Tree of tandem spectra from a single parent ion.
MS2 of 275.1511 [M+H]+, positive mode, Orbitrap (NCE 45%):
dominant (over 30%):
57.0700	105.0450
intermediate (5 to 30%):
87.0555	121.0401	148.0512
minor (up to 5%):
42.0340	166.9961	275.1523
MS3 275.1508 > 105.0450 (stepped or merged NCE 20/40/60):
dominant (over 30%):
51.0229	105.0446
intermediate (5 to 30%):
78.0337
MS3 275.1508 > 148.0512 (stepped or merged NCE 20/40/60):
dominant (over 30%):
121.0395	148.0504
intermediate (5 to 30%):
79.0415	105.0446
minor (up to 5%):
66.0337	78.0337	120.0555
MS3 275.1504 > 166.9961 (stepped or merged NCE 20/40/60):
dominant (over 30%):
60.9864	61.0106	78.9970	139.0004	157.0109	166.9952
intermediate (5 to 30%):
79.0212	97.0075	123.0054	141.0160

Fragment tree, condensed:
C14H19N4O2+ -(C7H13NO)-> C7H6N3O+
{"formula": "C14H18N4O2", "smiles": "CC(NC(=O)C(C)(C)C)c1nc(-c2ccncc2)no1"}
